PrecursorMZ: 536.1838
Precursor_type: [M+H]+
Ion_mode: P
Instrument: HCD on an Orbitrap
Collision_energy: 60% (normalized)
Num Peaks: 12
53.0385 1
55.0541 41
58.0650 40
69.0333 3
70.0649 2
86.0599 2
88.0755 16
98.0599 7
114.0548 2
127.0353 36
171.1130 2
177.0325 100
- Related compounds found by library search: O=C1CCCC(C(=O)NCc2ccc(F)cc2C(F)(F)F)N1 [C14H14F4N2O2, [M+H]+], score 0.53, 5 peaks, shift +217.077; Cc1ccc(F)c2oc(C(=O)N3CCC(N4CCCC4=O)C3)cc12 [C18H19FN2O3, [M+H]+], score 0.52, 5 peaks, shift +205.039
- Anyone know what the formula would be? C23H29F4N3O5S
- Which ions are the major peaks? 177.0325 C8H5F4+, 98.0599 C5H8NO+, 88.0755 C4H10NO+, 58.0650 C3H8N+, 55.0541 C4H7+
- Structure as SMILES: CCC(NC(=O)C(CS(=O)(=O)CC1CC1)NC(c1ccc(F)cc1)C(F)(F)F)C(=O)C(=O)NC1CC1
